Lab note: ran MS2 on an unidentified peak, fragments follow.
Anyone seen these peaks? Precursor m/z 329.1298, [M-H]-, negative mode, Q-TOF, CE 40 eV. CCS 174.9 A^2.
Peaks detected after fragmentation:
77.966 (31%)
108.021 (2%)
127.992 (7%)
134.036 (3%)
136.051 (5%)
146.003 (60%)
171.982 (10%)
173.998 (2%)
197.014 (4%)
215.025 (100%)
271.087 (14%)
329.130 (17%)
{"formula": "C13H22N4O4S", "smiles": "CCC1(CC)C(NC(=O)c2c[nH]nc2S(N)(=O)=O)CC1OC"}
